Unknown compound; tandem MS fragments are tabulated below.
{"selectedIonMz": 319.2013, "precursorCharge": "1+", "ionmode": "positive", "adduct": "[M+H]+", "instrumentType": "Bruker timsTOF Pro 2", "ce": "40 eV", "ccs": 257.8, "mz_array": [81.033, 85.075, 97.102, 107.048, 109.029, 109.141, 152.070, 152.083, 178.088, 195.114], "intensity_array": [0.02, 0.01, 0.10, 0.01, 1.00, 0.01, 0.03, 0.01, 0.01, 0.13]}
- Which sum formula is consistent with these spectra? C18H26N2O3
- SMILES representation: Cc1cc(C(=O)N2CCN(C(=O)CC3CCCCC3)CC2)co1
